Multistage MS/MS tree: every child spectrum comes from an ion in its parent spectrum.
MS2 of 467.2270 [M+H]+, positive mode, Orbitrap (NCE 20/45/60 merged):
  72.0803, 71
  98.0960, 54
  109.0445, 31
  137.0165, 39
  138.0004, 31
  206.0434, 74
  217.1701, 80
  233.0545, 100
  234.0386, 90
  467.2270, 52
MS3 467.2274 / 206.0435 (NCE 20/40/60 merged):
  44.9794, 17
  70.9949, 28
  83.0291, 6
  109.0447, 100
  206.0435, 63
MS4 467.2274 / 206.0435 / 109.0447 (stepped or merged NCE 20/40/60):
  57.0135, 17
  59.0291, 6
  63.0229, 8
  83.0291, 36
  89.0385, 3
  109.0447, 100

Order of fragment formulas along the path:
C26H32FN4OS+, minus C15H23N3O gives C11H9FNS+, minus C4H3NS gives C7H6F+
Identify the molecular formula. C26H31FN4OS
Output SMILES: O=C(Cc1csc(Cc2ccc(F)cc2)n1)NCCCCN1CCN(c2ccccc2)CC1
